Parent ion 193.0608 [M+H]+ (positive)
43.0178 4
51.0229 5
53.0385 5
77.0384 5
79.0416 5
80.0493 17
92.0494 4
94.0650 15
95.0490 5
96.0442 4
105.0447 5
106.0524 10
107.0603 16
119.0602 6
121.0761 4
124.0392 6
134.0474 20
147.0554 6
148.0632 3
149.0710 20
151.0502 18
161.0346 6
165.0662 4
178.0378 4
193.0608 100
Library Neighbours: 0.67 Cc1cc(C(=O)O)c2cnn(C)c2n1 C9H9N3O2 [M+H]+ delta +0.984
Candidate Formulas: C9H8N2O3 (+0.2 ppm), C7H10F2N2S (+1.3 ppm)
Formula: C9H8N2O3
Fragments: 161.0346 C8H5N2O2+, 151.0502 C7H7N2O2+, 149.0710 C8H9N2O+, 147.0554 C8H7N2O+, 134.0474 C7H6N2O+, 119.0602 C7H7N2+, 107.0603 C6H7N2+, 106.0524 C6H6N2+
Neutral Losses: CO2 (carbon dioxide) to 149.0710, CH2O2 (formic acid (or H2O + CO)) to 147.0554
Diagnostic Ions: 77.0384 = phenyl
Smiles: c12ccc(C(=O)O)cc1n(C)c(=O)[nH]2
Instrument: Orbitrap ID-X, MSn scans merged into one pseudo-MS2
Collision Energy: merged NCE 20/40/45/60
